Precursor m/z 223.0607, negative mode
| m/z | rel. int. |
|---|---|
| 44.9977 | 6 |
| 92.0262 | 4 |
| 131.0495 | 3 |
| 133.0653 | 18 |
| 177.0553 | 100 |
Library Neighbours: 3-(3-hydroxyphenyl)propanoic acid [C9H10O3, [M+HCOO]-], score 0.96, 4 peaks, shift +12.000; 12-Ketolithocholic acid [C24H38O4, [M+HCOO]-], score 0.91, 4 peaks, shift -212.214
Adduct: [M+HCOO]-
Candidate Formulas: C8H12F2S (-1.6 ppm), C5H11ClN4O (+2.0 ppm), C10H10O3 (-2.8 ppm)
Formula: C10H10O3
Fragments: 177.0553 C10H9O3-; 133.0653 C9H9O-; 131.0495 C9H7O-; 92.0262 C6H4O-; 44.9977 CHO2-
Smiles: O=C(O)C1CC1c1cccc(O)c1
Instrument: Orbitrap ID-X
Collision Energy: merged NCE 15/20/60
